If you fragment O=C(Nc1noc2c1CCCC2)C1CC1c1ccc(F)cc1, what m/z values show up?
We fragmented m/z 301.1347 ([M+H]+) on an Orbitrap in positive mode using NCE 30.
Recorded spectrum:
Dominant: 135.060; 139.087; 163.055. Intermediate: 109.045; 111.055; 111.091; 112.076; 173.051; 182.098; 301.136. Minor: 94.065; 122.060.
